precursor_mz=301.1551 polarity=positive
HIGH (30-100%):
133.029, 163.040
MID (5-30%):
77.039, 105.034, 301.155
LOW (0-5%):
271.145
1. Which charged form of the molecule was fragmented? [M+H]+
2. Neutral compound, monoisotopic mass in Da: 300.1474
3. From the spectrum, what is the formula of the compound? C17H20N2O3
4. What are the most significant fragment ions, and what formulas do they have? 163.040 C9H7O3+, 133.029 C8H5O2+, 77.039 C6H5+
5. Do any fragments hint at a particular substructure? 105.034 = benzoyl, 77.039 = phenyl
6. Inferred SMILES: O=C(c1ccc2c(c1)COCO2)N1CCN(CCC#C)CC1
7. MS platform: Bruker timsTOF Pro 2
8. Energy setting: stepped 20/40/60 eV
9. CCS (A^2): 176.3
